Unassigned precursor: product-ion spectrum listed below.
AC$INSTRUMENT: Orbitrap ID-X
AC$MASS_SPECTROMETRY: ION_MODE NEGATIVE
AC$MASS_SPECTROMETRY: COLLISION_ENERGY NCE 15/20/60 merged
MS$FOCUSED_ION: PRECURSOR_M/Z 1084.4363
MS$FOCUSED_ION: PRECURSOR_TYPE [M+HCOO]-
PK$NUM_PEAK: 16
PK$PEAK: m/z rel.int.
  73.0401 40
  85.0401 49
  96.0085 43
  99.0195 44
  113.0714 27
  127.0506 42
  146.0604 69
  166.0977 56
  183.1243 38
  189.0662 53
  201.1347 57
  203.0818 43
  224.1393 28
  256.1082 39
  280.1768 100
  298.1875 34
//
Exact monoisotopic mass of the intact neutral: 1039.4368. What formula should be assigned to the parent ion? C47H66N13O13S2-. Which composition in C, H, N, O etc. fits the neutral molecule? C46H65N13O11S2. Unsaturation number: 21. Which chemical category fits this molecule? Carboxylic acids and derivatives / Amino acids, peptides, and analogues. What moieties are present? amide; lactam; primary amine; benzene ring; pyrrolidine. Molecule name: Felypressin. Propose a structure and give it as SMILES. NCCCCC(NC(=O)C1CCCN1C(=O)C1CSSCC(N)C(=O)NC(Cc2ccccc2)C(=O)NC(Cc2ccccc2)C(=O)NC(CCC(N)=O)C(=O)NC(CC(N)=O)C(=O)N1)C(=O)NCC(N)=O.
